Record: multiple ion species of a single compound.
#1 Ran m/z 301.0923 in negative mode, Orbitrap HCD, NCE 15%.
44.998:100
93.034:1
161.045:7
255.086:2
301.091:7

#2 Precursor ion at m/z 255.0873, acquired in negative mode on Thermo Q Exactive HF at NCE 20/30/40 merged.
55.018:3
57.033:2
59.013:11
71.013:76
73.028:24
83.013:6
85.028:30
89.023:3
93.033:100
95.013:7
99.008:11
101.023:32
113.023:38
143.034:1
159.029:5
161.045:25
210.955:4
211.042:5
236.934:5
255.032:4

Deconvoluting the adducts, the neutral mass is 256.0941 from 301.0923 as [M+HCOO]-; 256.0946 from 255.0873 as [M-H]-.
formula	C12H16O6
fragments	from the [M+HCOO]- precursor, 161.045 C6H9O5-, 44.998 CHO2-
smiles	OCC1OC(Oc2ccccc2)C(O)C(O)C1O
name	Phenyl beta-D-glucopyranoside
main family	Orchidaceae
